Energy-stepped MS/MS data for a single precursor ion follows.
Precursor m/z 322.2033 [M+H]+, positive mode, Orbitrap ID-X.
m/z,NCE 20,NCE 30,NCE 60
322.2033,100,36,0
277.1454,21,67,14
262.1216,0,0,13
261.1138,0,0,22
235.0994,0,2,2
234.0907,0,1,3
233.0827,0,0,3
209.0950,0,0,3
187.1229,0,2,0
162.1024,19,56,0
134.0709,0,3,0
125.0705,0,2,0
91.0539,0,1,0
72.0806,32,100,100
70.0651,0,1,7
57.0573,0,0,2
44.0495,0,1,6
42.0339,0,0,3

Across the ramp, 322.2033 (C19H24N5+) is the base peak at the low end and 72.0806 (C4H10N+) at the high end.
Fragments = 277.1454 C17H17N4+, 262.1216 C16H14N4+, 261.1138 C16H13N4+, 72.0806 C4H10N+
Formula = C19H23N5
Smiles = CC(C)c1cc(NCCN(C)C)n2c(nc3ccccc32)c1C#N
